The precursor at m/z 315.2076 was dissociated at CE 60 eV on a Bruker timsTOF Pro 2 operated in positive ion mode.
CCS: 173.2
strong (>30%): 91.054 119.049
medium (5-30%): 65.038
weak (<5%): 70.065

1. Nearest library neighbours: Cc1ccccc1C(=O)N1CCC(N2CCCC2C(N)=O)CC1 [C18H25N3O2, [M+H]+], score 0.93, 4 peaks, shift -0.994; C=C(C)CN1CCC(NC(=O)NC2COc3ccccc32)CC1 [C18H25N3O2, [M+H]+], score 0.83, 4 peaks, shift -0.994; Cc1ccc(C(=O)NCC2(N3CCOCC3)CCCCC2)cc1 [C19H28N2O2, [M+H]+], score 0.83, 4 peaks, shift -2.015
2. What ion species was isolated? [M+H]+
3. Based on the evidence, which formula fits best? C19H26N2O2
4. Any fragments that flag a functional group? 91.054 = benzyl/tropylium
5. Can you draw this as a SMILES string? O=C(c1cccc(CN2CCCC2)c1)N1CCC2(CCOC2)C1
6. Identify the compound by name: 7-{3-[(pyrrolidin-1-yl)methyl]benzoyl}-2-oxa-7-azaspiro[4.4]nonane
